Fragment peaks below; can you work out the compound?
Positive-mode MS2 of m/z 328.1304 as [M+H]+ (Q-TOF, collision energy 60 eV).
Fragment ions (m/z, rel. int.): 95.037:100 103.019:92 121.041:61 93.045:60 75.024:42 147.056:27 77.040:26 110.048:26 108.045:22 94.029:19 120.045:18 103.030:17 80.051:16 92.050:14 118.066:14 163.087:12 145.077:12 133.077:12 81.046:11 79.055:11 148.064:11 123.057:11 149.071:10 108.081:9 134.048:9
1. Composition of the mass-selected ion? C17H18N3O4+
2. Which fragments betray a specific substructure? 77.040 = phenyl
3. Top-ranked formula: C17H17N3O4
4. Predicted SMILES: CC1CN(C(=O)COc2ccc(C(N)=O)cc2)c2cccnc2O1
